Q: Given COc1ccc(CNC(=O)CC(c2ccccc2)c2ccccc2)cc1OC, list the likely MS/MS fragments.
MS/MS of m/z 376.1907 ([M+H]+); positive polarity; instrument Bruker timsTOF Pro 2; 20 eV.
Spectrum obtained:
151.076 100 | 209.097 10 | 167.086 10 | 238.123 2
CCS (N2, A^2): 197.3
